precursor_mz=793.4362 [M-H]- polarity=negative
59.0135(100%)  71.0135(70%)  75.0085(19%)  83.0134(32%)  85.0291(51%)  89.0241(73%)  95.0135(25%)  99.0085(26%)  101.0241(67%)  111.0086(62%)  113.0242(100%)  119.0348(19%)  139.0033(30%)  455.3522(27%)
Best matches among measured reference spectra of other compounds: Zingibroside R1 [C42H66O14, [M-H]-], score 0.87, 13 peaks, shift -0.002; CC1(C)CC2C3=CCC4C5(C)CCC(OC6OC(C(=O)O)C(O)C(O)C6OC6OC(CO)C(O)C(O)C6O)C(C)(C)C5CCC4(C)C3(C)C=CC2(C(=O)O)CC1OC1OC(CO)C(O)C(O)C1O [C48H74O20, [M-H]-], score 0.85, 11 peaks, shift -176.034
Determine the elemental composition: C42H66O14
Assigned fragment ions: 113.0242 C5H5O3-; 111.0086 C5H3O3-; 101.0241 C4H5O3-; 89.0241 C3H5O3-; 85.0291 C4H5O2-; 83.0134 C4H3O2-; 71.0135 C3H3O2-; 59.0135 C2H3O2-
Chemical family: Lipids and lipid-like molecules > Prenol lipids > Terpene glycosides
Biosynthetic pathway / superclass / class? Terpenoids > Triterpenoids > Oleanane triterpenoids
Output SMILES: CC1(C)CCC2(C(=O)O)CCC3(C)C(=CCC4C5(C)CCC(OC6OC(C(=O)O)C(O)C(OC7OC(CO)C(O)C(O)C7O)C6O)C(C)(C)C5CCC43C)C2C1
Give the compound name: Calenduloside G
Instrument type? Orbitrap ID-X
Which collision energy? NCE 45%
